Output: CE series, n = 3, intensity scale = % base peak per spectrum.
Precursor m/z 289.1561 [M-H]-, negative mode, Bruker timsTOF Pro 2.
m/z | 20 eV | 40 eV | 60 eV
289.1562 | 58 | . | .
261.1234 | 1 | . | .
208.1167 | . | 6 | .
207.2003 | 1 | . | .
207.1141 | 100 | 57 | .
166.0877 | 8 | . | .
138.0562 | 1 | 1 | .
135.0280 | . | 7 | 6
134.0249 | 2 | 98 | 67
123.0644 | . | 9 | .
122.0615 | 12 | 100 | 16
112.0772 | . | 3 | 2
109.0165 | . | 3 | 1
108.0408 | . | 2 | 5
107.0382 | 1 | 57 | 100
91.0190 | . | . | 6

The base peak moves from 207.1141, C11H15N2O2-, at the lowest energy to 107.0382, C6H5NO-, at the highest.
Can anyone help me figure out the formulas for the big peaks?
207.1141 C11H15N2O2-, 134.0249 C7H4NO2-, 122.0615 C7H8NO-, 107.0382 C6H5NO-
Give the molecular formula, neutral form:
C16H22N2O3
Compound:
2-(1-cyclobutyl-N-ethylformamido)-N-(3-methoxyphenyl)acetamide
2D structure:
CCN(CC(=O)Nc1cccc(OC)c1)C(=O)C1CCC1
